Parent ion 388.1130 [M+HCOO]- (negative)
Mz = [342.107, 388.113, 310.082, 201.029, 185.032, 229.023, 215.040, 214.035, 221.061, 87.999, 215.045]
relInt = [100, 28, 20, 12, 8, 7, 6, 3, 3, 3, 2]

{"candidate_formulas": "C15H16F3N3O3 (+1.2 ppm), C9H17F3N7O2P (+4.2 ppm), C10H17N9O3S (-7.9 ppm); 71 CHNOPSFCl formulas within 10 ppm", "formula": "C15H16F3N3O3", "precursor_ion": "C16H17F3N3O5-", "name": "[(2S,4S)-4-methoxy-1-[2-(trifluoromethyl)imidazo[1,2-a]pyridine-6-carbonyl]pyrrolidin-2-yl]methanol", "smiles": "COC1CC(CO)N(C(=O)c2ccc3nc(C(F)(F)F)cn3c2)C1", "instrument": "Bruker timsTOF Pro 2", "collision_energy": "stepped 20/40/60 eV", "ccs": "195.6"}
